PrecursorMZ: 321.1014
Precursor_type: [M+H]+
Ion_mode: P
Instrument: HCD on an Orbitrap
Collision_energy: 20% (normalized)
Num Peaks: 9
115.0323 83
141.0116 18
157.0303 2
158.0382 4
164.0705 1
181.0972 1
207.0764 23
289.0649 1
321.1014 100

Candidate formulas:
C12H18F2N4S2 (+0.1 ppm), C14H16N4O3S (-0.6 ppm), C14H19ClF2N2S (+4.9 ppm); 38 CHNOPSFCl formulas within 5 ppm
MolecularFormula:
C14H16N4O3S
Label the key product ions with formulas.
207.0764 C10H11N2O3+, 141.0116 C5H5N2OS+, 115.0323 C4H7N2S+
What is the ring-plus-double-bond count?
9
Proposed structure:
C(=O)(NN=Cc1cccc(OC)c1OC)c1sc(N)nc1C
